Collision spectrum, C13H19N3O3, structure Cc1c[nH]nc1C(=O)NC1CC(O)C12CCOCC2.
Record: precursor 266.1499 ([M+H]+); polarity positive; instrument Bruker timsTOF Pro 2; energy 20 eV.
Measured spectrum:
93.070 → 75; 105.070 → 61; 108.056 → 62; 109.040 → 1000; 123.081 → 313; 126.067 → 473; 138.067 → 172; 140.107 → 198; 218.130 → 68; 230.129 → 63; 248.140 → 262; 266.150 → 464
CCS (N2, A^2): 158.9
